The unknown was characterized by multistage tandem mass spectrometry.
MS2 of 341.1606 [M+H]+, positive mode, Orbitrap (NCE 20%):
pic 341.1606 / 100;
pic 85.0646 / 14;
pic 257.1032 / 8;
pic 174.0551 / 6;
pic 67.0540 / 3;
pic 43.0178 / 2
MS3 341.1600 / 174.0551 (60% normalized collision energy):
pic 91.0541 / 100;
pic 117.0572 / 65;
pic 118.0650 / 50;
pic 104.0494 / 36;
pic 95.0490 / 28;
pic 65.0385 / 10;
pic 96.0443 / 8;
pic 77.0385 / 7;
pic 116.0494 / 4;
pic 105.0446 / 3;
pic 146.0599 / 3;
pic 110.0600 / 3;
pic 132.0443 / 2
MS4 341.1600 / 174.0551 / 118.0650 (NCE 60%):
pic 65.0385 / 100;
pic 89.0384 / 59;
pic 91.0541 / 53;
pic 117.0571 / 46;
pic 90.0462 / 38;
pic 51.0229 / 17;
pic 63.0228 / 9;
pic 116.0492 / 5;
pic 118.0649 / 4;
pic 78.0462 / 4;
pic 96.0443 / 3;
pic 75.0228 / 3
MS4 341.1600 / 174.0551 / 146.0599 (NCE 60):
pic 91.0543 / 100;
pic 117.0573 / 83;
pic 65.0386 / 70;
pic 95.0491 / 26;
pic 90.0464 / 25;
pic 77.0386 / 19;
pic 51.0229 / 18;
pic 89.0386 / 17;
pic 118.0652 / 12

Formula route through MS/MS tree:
C18H21N4O3+, minus C8H13N3O gives C10H8NO2+, minus C2O2 gives C8H8N+
C18H21N4O3+, minus C8H13N3O gives C10H8NO2+, minus CO gives C9H8NO+
- Based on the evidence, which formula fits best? C18H20N4O3
- Structural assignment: O=C1CCc2cc(C(=O)Nc3cnn(CC4CCCO4)c3)ccc2N1
